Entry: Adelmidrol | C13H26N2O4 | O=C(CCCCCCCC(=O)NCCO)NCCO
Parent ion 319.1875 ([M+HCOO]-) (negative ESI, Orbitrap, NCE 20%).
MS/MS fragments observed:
peak_mz: [44.9977, 212.1288, 273.1810]
y: [77, 3, 100]
